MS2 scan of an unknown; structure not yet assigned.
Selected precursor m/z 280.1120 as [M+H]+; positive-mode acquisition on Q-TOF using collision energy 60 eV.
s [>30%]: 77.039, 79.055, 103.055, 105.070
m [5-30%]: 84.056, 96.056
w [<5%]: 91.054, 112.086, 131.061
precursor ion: C13H18N3O2S+
diagnostic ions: 77.039 = phenyl
formula: C13H17N3O2S
smiles: CCn1c(C)nnc1S(=O)(=O)Cc1ccc(C)cc1
name: 4-ethyl-3-methyl-5-[(4-methylphenyl)methanesulfonyl]-4H-1,2,4-triazole
